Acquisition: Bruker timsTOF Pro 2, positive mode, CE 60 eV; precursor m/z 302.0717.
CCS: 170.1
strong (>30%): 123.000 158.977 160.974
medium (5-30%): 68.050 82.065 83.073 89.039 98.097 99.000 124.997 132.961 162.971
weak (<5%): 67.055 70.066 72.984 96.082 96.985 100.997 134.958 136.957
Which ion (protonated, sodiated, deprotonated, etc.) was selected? [M+H]+
What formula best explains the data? C14H17Cl2NO2
Main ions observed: 158.977 C7H5Cl2+, 123.000 C7H4Cl+, 98.097 C6H12N+, 89.039 C7H5+, 83.073 C5H9N+, 82.065 C5H8N+, 68.050 C4H6N+
Rings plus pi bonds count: 6
Connectivity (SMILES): CN(CC(O)C1CC1)C(=O)Cc1ccc(Cl)c(Cl)c1
